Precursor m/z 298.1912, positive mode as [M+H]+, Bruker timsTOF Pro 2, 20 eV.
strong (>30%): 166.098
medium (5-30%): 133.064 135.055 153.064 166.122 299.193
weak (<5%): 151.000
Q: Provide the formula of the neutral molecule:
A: C18H23N3O
Q: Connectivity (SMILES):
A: CC(C)C(c1ccccc1)N(C)C(=O)c1cn2c(n1)CCC2
